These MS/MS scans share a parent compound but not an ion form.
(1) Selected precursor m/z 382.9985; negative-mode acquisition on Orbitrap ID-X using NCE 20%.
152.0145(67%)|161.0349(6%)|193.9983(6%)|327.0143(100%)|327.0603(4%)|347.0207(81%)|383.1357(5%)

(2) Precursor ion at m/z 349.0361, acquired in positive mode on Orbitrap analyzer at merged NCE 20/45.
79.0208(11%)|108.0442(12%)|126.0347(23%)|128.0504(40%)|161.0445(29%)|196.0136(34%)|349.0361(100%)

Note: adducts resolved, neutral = 348.0291 from 382.9985 as [M+Cl]-; 348.0288 from 349.0361 as [M+H]+.
FORMULA	C14H9ClF4N2O2
FRAGMENTS	from the [M+H]+ precursor, 196.0136 C7H6ClF3N+, 161.0445 C7H6F3N+, 128.0504 C6H7FNO+, 126.0347 C6H5FNO+, 108.0442 C6H6NO+
SMILES	Oc1ccc(NC(=O)Nc2ccc(Cl)c(C(F)(F)F)c2)c(F)c1
NAME	1-(4-chloro-3-(trifluoromethyl)phenyl)-3-(2-fluoro-4-hydroxyphenyl)urea
